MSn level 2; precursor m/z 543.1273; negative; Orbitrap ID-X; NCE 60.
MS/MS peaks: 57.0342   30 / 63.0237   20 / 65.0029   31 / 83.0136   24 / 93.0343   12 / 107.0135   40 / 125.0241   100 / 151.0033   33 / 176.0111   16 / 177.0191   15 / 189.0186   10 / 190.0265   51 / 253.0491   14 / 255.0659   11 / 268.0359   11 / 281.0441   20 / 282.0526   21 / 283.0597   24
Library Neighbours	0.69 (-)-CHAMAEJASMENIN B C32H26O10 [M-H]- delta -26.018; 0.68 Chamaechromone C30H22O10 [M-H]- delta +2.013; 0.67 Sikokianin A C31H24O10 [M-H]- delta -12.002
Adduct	[M-H]-
Formula	C30H24O10
Smiles	O=C1c2c(O)cc(O)cc2OC(c2ccc(O)cc2)C1c1c(O)cc(O)c2c1OC(c1ccc(O)cc1)C(O)C2
